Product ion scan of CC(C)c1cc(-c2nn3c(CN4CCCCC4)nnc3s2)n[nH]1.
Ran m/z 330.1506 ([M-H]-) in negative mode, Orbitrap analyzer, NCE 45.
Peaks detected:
big peaks	134.0716	148.0747
mid-size peaks	330.1497	246.0684	57.9751
small peaks	119.0482	118.0405	204.0466
